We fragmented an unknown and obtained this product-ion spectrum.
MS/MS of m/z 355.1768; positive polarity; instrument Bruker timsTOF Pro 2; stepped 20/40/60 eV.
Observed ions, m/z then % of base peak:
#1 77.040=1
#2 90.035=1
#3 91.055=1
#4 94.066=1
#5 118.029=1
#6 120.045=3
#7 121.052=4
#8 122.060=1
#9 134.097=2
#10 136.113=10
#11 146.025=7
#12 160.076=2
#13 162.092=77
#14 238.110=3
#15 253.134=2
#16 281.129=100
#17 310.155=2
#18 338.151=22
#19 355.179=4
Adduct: [M+H]+
Formula: C19H22N4O3
Smiles: Cc1cc(C(=O)Nc2cccc(C(=O)NCC(N)=O)c2)c(C)n1C1CC1
